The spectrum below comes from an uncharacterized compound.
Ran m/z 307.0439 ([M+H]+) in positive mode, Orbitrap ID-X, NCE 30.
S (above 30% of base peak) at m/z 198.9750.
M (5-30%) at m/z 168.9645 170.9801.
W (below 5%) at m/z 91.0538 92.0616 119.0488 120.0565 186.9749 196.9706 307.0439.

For [M+H]+ the neutral molecule weighs 307.0439 - 1.0073 = 306.0366.
Allowing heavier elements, C14H15BrN2O fits at -0.5 ppm (RDBE 8).
Fragment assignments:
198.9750 C8H8BrO+, loss of C6H8N2
170.9801 C7H8Br+, loss of C7H8N2O
168.9645 C7H6Br+, loss of C7H10N2O
120.0565 C8H8O+, loss of C6H8BrN2
92.0616 C7H8+, loss of C7H8BrN2O
Hence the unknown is COc1ccc(Br)cc1CNCc1ccncc1, corresponding to C14H15BrN2O.
